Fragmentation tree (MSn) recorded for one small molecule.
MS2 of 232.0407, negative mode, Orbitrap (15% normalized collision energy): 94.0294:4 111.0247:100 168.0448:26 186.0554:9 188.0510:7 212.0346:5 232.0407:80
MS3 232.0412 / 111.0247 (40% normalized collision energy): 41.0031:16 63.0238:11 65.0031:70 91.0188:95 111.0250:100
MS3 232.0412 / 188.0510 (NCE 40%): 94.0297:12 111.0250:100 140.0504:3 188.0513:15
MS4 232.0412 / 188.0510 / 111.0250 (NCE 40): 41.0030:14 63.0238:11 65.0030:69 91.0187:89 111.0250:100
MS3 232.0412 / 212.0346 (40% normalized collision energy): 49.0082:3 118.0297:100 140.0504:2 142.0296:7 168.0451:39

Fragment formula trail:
C12H7FNO3-, minus C6H3NO2 gives C6H4FO-
C12H7FNO3-, minus CO2 gives C11H7FNO-, minus C5H3N gives C6H4FO-
C12H7FNO3-, minus FH gives C12H6NO3-
- What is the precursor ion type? [M-H]-
- Molecular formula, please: C12H8FNO3
- Deduced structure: O=C(O)c1ccnc(Oc2ccccc2F)c1
